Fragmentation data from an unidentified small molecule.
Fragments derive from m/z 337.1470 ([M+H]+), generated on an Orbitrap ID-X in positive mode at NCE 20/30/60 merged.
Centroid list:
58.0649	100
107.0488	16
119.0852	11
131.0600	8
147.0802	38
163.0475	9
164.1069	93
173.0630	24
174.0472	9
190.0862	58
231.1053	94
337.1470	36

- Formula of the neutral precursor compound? C16H18F2N4O2
- Predicted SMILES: CC1COc2ccccc2CN1C(=O)Nc1ccn(CC(F)F)n1
- Can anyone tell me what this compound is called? N-[1-(2,2-difluoroethyl)-1H-pyrazol-3-yl]-3-methyl-2,3,4,5-tetrahydro-1,4-benzoxazepine-4-carboxamide
